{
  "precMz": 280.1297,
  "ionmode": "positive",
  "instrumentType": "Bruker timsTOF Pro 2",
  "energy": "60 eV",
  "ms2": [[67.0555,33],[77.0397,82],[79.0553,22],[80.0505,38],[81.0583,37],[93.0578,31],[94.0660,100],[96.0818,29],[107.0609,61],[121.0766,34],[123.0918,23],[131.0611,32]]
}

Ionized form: [M+H]+. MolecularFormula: C13H17N3O4. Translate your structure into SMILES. CC(C)c1ncncc1C(=O)N1CCOC(C(=O)O)C1. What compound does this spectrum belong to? 4-[4-(propan-2-yl)pyrimidine-5-carbonyl]morpholine-2-carboxylic acid.
